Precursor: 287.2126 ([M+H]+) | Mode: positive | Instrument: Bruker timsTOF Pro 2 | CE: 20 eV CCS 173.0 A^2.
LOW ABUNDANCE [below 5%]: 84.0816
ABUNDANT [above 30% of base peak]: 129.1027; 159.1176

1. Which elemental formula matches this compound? C18H26N2O
2. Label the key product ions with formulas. 159.1176 C12H15+; 129.1027 C6H13N2O+; 84.0816 C5H10N+
3. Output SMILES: CC(NC1CCCCNC1=O)c1ccc2c(c1)CCCC2
